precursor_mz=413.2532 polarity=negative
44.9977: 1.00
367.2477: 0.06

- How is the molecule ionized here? [M+HCOO]-
- Possible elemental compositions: C19H38F2O2S (-2.9 ppm), C15H29FN10 (-2.9 ppm), C25H36S (+3.3 ppm), C21H36O5 (-3.5 ppm), C17H32N6O3 (+3.8 ppm); 12 CHNOPSFCl formulas within 5 ppm
- Elemental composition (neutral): C21H36O5
- Which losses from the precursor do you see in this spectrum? CH2O2 (formic acid from the adduct) to 367.2477
- Name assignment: Cortol
- Structure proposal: CC12CCC(O)CC1CCC1C2C(O)CC2(C)C1CCC2(O)C(O)CO
- Which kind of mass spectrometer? Orbitrap ID-X
- Energy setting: 30% (normalized)
